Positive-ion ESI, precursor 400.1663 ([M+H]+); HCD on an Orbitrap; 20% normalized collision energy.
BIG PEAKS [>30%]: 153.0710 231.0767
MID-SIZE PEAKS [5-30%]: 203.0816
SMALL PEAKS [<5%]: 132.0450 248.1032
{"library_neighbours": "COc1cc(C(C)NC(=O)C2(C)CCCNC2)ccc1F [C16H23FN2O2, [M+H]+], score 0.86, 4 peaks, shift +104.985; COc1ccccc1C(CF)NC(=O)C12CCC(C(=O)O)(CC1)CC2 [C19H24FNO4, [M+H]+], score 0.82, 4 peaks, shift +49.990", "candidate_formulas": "C21H22FN3O4 (-1.0 ppm), C12H24F2N7O4P (-1.3 ppm), C24H21N3O3 (+1.8 ppm), C17H31Cl2NO5 (+2.7 ppm), C16H25N5O5S (+3.5 ppm); 60 CHNOPSFCl formulas within 5 ppm", "formula": "C21H22FN3O4", "smiles": "c1c(F)ccc(OC)c1C(C)NC(=O)Cn1c(=O)n(CC)c(=O)c2ccccc21"}
